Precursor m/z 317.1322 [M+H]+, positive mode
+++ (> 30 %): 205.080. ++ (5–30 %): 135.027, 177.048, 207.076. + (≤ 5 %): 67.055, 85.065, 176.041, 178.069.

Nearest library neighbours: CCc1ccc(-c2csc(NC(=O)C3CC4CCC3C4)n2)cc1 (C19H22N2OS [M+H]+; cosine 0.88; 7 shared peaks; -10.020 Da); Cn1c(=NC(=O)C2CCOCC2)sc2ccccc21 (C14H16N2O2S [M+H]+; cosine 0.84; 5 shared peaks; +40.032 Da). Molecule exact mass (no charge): 316.1245. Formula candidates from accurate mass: C17H17F5 (-0.4 ppm), C17H20N2O2S (+1.2 ppm), C12H21ClN6S (+3.9 ppm), C14H18F2N2O4 (+4.6 ppm), C17H17FN2O3 (+8.2 ppm); 51 CHNOPSFCl formulas within 10 ppm. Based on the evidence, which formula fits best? C17H20N2O2S. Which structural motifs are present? amide; benzene ring; thiazole. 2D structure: CCc1ccc(-c2csc(NC(=O)C3CCOCC3)n2)cc1. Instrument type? Bruker timsTOF Pro 2. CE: 40 eV. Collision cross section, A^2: 180.0.
